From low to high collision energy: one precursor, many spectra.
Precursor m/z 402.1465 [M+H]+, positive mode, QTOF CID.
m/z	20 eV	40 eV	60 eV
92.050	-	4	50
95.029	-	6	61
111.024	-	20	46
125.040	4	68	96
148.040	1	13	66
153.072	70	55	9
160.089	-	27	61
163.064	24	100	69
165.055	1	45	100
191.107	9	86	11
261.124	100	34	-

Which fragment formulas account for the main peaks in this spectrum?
153.072 C9H10FO+; 148.040 C8H6NO2+; 125.040 C7H6FO+; 111.024 C6H4FO+; 95.029 C6H4F+
Assigned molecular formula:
C20H20FN3O5
Can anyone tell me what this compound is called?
N-[4-(3,4-dimethoxyphenyl)-1,2,5-oxadiazol-3-yl]-2-(4-fluorophenoxy)butanamide
Report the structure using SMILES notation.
Fc1ccc(OC(CC)C(=O)Nc2nonc2-c2ccc(OC)c(OC)c2)cc1
